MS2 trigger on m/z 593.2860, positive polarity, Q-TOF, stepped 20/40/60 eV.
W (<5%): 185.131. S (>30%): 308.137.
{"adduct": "[2M+Na]+", "neutral_mass": "285.1477", "formula": "C16H19N3O2", "precursor_ion": "C32H38N6NaO4+", "fragments": "308.137 C16H19N3NaO2+", "smiles": "CCc1ccc2nc(CC(=O)N3CCCC3)[nH]c(=O)c2c1"}
